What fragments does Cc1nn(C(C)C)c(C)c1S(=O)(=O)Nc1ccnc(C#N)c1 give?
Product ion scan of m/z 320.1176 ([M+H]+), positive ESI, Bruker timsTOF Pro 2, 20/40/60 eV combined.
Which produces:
95.0603: 3, 97.0761: 7, 111.0554: 5, 118.0402: 5, 139.1234: 23, 159.0226: 79, 182.0021: 9, 201.0701: 100, 320.1181: 39
Collision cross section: 181.0
